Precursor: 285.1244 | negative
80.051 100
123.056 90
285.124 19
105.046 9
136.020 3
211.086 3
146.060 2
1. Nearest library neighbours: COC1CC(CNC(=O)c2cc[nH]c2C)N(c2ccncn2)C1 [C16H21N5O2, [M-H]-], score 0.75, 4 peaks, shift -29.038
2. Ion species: [M-H]-
3. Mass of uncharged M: 286.1317
4. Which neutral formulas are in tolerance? C16H18N2O3 (-0.2 ppm), C8H20ClFN6O2 (-1.2 ppm), C10H20F2N2O5 (-8.2 ppm), C7H23N6O2PS (-8.4 ppm); 31 CHNOPSFCl formulas within 10 ppm
5. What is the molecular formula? C16H18N2O3
6. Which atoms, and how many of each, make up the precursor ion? C16H17N2O3-
7. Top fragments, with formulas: 123.056 C6H7N2O-, 105.046 C6H5N2-, 80.051 C5H6N-
8. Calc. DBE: 9
9. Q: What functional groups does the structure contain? ester; amide; methoxy; benzene ring
10. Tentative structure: COC(=O)CC(NC(=O)c1c[nH]cc1C)c1ccccc1
11. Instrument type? Bruker timsTOF Pro 2
12. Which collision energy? 20/40/60 eV combined
13. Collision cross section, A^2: 173.4
